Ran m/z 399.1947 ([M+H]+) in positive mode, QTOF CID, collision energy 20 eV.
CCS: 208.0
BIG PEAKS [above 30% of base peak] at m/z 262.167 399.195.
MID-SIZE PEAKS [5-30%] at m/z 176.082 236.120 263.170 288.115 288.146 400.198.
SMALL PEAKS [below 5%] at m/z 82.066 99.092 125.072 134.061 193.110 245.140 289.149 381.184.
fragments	288.146 C14H18N5O2+, 288.115 C15H15FN3O2+, 236.120 C12H15FN3O+
formula	C20H23FN6O2
smiles	Cc1c(-c2cc(CN3CCC(NC(=O)Nc4ccc(F)cc4)C3)on2)cnn1C
name	3-(1-{[3-(1,5-dimethyl-1H-pyrazol-4-yl)-1,2-oxazol-5-yl]methyl}pyrrolidin-3-yl)-1-(4-fluorophenyl)urea
